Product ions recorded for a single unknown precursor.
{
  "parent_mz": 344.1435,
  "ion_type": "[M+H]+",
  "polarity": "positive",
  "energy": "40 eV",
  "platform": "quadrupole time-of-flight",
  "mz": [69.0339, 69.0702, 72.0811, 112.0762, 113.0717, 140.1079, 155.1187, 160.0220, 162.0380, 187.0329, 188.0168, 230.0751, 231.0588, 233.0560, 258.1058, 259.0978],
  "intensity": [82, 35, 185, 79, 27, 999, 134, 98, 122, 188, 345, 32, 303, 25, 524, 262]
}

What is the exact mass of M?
343.1354
Assign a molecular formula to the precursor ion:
C18H22N3O2S+
Major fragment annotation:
258.1058 C14H16N3S+; 231.0588 C12H11N2OS+; 188.0168 C10H6NOS+; 187.0329 C10H7N2S+; 140.1079 C8H14NO+
Suggest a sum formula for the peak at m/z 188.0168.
C10H6NOS+
Neutral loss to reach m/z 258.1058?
C4H6O2
Formula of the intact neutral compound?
C18H21N3O2S
Unsaturation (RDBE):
10
Which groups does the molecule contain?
amide; lactam; benzene ring; piperazine; thiazole
Predicted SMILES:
CCN1CCN(C(=O)c2nc(-c3ccccc3)cs2)C(C)(C)C1=O
Any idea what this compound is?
1-ethyl-3,3-dimethyl-4-(4-phenyl-1,3-thiazole-2-carbonyl)piperazin-2-one
